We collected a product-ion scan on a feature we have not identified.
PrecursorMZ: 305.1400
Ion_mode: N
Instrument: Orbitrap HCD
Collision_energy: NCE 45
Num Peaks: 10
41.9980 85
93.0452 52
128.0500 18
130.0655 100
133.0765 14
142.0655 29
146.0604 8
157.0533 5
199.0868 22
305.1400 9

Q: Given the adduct [M-H]-, what is the neutral mass? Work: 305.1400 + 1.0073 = 306.1473 Da.
Exam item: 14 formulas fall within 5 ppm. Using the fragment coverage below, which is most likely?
C10H22N6O3S -0.4 ppm, 45%
C8H16F2N10O -1.3 ppm, 98%
C13H18F4N4 +1.7 ppm, 50%
C11H15FN10 +2.5 ppm, 64%
C18H18N4O -2.6 ppm, 98%
Result: C18H18N4O (-2.6 ppm, RDBE 12). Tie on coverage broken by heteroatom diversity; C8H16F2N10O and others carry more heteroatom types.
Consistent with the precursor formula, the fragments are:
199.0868 C12H11N2O-, loss of C6H6N2
142.0655 C10H8N-, loss of C8H9N3O
133.0765 C8H9N2-, loss of C10H8N2O
130.0655 C9H8N-, loss of C9H9N3O
128.0500 C9H6N-, loss of C9H11N3O
93.0452 C5H5N2-, loss of C13H12N2O
41.9980 CNO-, loss of C17H17N3; cyanate
Fragment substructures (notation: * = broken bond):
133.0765 *C1CN(c2ccccn2)C1
130.0655 *Cc1c[nH]c2ccccc12
128.0500 *Cc1c[nH]c2ccccc12
93.0452 *N(*)c1ccccn1
The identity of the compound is c1(N2CC(NC(=O)Cc3c[nH]c4ccccc34)C2)ccccn1, formula C18H18N4O.
